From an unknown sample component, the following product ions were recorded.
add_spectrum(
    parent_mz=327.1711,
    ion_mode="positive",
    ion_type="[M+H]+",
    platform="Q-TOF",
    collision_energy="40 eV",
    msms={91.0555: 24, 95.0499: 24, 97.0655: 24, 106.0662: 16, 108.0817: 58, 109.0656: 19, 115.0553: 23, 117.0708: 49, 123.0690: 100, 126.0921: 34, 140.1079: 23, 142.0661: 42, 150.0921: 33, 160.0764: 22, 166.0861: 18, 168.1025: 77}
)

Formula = C19H22N2O3
Smiles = Cc1ccc(C2CN(C(=O)NCC3Cc4ccccc43)CCO2)o1
Name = N-({bicyclo[4.2.0]octa-1,3,5-trien-7-yl}methyl)-2-(5-methylfuran-2-yl)morpholine-4-carboxamide
